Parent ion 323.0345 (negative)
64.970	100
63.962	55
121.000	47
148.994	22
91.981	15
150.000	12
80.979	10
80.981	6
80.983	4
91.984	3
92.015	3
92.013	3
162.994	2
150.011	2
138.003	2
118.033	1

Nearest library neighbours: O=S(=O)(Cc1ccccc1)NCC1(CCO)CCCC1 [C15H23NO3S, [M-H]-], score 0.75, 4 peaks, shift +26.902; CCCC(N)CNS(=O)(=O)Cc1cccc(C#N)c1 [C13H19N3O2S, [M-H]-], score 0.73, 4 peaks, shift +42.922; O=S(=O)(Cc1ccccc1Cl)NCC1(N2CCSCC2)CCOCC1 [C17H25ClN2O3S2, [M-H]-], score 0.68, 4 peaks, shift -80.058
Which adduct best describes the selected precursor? [M-H]-
Formula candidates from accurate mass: C11H14F2N2O3S2 (+1.2 ppm), C14H5FN6O3 (+3.3 ppm), C13H12F4O3S (-7.9 ppm), C17H12N2OS2 (+8.2 ppm); 109 CHNOPSFCl formulas within 10 ppm
What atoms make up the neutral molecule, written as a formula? C11H14F2N2O3S2
What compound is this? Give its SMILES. CNS(=O)(=O)c1csc(C(=O)N(CC(F)F)C2CC2)c1
Which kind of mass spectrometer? Bruker timsTOF Pro 2
CE: 60 eV
Collision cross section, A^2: 169.5
